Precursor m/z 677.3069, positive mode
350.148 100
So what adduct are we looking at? [2M+Na]+
Top-ranked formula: C18H21N3O3
MS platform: Bruker timsTOF Pro 2
Energy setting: 40 eV
Collision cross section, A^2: 237.3
